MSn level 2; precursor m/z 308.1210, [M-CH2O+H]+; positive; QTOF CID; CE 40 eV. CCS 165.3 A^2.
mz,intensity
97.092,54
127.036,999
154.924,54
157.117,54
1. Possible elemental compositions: C16H17F2N3O3 (+1.5 ppm), C13H22Cl2FN5 (+2.0 ppm), C10H19N5O8 (+2.7 ppm); 60 CHNOPSFCl formulas within 10 ppm
2. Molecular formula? C16H17F2N3O3
3. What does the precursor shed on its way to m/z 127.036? C8H11N3O2
4. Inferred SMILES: COC1CC(c2nc(C)no2)N(C(=O)Cc2cc(F)ccc2F)C1
